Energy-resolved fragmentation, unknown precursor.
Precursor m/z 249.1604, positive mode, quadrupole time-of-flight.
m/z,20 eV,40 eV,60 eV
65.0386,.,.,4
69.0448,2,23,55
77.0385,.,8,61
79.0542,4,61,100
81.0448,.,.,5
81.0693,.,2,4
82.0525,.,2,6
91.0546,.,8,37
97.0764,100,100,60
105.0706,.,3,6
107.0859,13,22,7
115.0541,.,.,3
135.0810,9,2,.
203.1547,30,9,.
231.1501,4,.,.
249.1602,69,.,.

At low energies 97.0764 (C5H9N2+) dominates the spectrum; 79.0542 (C6H7+) does so at high energies.
Ion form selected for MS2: [M+H]+
Label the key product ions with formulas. 203.1547 C13H19N2+; 107.0859 C8H11+; 97.0764 C5H9N2+; 91.0546 C7H7+; 79.0542 C6H7+; 77.0385 C6H5+; 69.0448 C3H5N2+
Molecular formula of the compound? C14H20N2O2
Structure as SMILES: CCc1cnn(C2(C(=O)O)CC3CCC(C3)C2)c1
Compound: (1R,5S)-3-(4-ethyl-1H-pyrazol-1-yl)bicyclo[3.2.1]octane-3-carboxylic acid
